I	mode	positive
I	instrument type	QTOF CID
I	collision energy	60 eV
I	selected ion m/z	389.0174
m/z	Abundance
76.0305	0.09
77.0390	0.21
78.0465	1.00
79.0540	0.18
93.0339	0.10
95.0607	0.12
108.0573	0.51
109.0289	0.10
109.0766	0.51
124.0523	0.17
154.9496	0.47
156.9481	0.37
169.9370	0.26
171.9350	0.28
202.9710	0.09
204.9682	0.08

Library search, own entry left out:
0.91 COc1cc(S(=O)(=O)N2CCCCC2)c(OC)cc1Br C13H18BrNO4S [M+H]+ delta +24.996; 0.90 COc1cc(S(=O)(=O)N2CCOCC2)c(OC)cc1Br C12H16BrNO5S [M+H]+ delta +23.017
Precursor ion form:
[M+H]+
Monoisotopic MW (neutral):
388.0092
Best-fit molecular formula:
C14H17BrN2O4S
Determine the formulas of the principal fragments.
154.9496 C6H4Br+, 109.0766 C6H9N2+, 108.0573 C7H8O+
What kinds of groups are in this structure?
methoxy, benzene ring, imidazole, aryl bromide
Resolved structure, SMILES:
CCc1nc(C)cn1S(=O)(=O)c1cc(OC)c(Br)cc1OC
